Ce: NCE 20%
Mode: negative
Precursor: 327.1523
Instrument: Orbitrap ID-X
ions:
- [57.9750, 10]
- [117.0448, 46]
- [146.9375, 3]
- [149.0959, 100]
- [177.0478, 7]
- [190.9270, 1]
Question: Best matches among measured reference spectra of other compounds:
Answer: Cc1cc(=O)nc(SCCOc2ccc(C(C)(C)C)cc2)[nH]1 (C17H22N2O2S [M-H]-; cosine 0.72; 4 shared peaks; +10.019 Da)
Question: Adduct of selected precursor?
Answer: [M-H]-
Question: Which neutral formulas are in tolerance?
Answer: C11H23ClF2N6O (+1.8 ppm), C12H29N2O4PS (+3.1 ppm), C11H20N8O4 (-3.6 ppm), C19H24N2OS (-4.1 ppm); 22 CHNOPSFCl formulas within 5 ppm
Question: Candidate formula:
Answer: C19H24N2OS
Question: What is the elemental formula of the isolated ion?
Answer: C19H23N2OS-
Question: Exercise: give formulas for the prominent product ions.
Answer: 177.0478 C9H9N2S-; 149.0959 C10H13O-; 57.9750 CNS-
Question: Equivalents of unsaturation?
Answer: 9
Question: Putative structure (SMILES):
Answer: c1(NC(=S)NCCOc2ccc(C(C)(C)C)cc2)ccccc1
